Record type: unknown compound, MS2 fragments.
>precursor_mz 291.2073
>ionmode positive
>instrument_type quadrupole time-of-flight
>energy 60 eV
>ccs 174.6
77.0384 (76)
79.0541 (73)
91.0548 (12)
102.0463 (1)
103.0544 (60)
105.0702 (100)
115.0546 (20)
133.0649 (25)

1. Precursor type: [M+H]+
2. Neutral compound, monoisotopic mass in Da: 290.1994
3. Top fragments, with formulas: 133.0649 C9H9O+, 115.0546 C9H7+, 105.0702 C8H9+, 103.0544 C8H7+, 91.0548 C7H7+, 79.0541 C6H7+, 77.0384 C6H5+
4. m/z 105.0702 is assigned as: C8H9+
5. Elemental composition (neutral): C17H26N2O2
6. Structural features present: amide, alcohol, tertiary amine, benzene ring, piperazine
7. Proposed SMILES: N1(C(=O)c2ccccc2CC)CCN(C(CC)CO)CC1
8. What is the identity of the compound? 2-[4-(2-ethylbenzoyl)piperazin-1-yl]butan-1-ol
